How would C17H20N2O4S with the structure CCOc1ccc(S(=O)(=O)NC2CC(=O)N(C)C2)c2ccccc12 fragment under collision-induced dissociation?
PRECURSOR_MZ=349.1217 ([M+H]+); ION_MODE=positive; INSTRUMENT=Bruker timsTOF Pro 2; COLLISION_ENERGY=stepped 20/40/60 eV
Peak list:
strong (>30%): 115.054 [C9H7+] 143.050 [C10H7O+] 159.045 171.081 [C12H11O+] 187.076 235.043 [C12H11O3S+]
medium (5-30%): 103.055 131.049
